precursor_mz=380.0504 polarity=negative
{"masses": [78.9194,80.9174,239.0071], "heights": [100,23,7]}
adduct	[M-H]-
formula	C17H20BrNO4
smiles	O=C(O)C1CC1C(=O)NCC1(c2cccc(Br)c2)CCOCC1
instrument	Bruker timsTOF Pro 2
collision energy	40 eV
ccs	181.4
